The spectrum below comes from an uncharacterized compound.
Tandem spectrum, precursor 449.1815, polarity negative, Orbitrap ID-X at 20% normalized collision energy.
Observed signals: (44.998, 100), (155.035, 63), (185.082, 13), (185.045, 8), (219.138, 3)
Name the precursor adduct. [M+HCOO]-. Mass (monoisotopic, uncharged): 404.1835. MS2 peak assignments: 219.138 C14H19O2-; 155.035 C7H7O4-; 44.998 CHO2-. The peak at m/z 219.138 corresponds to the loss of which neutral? C9H10O7. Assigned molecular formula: C22H28O7. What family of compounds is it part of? Naphthofurans. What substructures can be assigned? ester, lactone, alcohol, methoxy. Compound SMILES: C(=CC=CC(=O)OC1C=C2COC(=O)C2(O)C2(C)CCCC(C)(C)C12)C(=O)OC.
